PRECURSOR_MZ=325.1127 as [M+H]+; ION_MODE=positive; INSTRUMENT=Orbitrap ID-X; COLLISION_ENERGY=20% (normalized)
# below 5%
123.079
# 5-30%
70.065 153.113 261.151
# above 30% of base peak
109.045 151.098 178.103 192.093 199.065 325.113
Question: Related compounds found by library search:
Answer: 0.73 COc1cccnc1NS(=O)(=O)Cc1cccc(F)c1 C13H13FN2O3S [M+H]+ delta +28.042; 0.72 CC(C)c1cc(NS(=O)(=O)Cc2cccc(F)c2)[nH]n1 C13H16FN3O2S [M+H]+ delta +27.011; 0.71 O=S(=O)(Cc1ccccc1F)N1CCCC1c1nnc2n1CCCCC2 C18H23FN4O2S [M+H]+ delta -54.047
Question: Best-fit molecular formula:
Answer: C14H17FN4O2S
Question: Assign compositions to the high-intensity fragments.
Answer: 199.065 C7H11N4OS+, 153.113 C7H13N4+, 151.098 C7H11N4+, 109.045 C7H6F+, 70.065 C4H8N+
Question: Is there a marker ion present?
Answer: 109.045 = fluorobenzyl, 70.065 = pyrrolinium (proline/pyrrolidine immonium)
Question: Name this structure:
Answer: 3-{1-[(3-FLUOROPHENYL)METHANESULFONYL]PYRROLIDIN-2-YL}-5-METHYL-4H-1,2,4-TRIAZOLE
Question: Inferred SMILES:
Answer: Cc1nc(C2CCCN2S(=O)(=O)Cc2cccc(F)c2)n[nH]1
